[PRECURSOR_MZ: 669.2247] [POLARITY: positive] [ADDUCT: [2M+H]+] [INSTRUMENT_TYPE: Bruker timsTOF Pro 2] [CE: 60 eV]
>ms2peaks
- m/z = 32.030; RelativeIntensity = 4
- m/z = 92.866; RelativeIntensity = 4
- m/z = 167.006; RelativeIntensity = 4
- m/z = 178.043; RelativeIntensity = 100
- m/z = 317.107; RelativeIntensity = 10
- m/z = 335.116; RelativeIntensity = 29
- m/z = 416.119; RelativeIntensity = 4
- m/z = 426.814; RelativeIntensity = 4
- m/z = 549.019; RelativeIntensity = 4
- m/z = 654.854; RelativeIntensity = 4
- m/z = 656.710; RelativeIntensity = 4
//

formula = C15H18N4O3S
smiles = C(NC(=O)Nc1nnc(-c2ccccc2)s1)C1(O)CCOCC1
name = 1-[(4-hydroxyoxan-4-yl)methyl]-3-(5-phenyl-1,3,4-thiadiazol-2-yl)urea
